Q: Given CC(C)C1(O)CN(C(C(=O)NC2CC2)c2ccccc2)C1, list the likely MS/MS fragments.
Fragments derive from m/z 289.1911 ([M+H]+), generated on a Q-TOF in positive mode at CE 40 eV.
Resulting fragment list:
91.054 100 C7H7+
103.055 19 C8H7+
106.065 6 C7H8N+
117.070 3 C9H9+
118.065 39 C8H8N+
127.054 3
128.062 8
129.070 25
132.081 3 C9H10N+
146.097 37 C10H12N+
204.139 71 C13H18NO+
CCS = 171.6
